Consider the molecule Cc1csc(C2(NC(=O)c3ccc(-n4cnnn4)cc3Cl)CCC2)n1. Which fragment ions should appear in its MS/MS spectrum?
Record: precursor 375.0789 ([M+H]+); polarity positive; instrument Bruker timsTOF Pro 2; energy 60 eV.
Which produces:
above 30% of base peak: 123.995 [C6H3ClN+]	137.030 [C7H7NS+]
5-30%: 112.022 [C5H6NS+]	150.036 [C8H8NS+]	151.005	152.053 [C8H10NS+]	179.000	179.004
below 5%: 100.022 [C4H6NS+]	152.049
